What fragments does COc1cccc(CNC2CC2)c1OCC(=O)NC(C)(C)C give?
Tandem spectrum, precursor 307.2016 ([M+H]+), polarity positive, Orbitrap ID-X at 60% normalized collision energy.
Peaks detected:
235.1188: 6
194.0810: 6
179.0814: 2
178.0973: 8
176.0707: 3
165.0542: 5
162.0546: 5
151.0860: 3
149.0593: 8
137.0593: 100
134.0596: 6
122.0360: 2
109.0643: 7
107.0487: 2
91.0539: 3
81.0696: 3
57.0696: 6
